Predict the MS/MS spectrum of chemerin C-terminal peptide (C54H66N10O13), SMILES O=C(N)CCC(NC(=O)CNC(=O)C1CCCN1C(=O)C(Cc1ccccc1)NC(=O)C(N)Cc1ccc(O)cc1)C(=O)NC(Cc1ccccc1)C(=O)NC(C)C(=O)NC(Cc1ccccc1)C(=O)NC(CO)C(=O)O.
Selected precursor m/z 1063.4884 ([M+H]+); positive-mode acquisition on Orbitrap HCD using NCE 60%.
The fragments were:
# dominant [30-100%]
70.0648, 84.0440, 101.0706, 120.0804
# intermediate [5-30%]
75.0549, 91.0539, 103.0538, 127.0862, 136.0754, 155.0812, 172.1088, 186.0893, 231.1131
# minor [0-5%]
83.0599, 119.0488, 129.0658, 146.0961, 152.0338, 169.0606, 230.1287
